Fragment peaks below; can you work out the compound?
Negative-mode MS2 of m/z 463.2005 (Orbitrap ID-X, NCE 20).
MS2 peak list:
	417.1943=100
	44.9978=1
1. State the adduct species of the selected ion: [M+HCOO]-
2. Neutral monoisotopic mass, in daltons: 418.2016
3. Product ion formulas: 417.1943 C21H26FN4O4-
4. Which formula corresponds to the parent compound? C21H27FN4O4
5. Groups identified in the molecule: amide; imide; tertiary amine; urea; benzene ring; piperidine; aryl fluoride
6. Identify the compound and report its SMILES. c1cc(CN2C(=O)NC3(CCN(CC(=O)NCC4CCCO4)CC3)C2=O)ccc1F
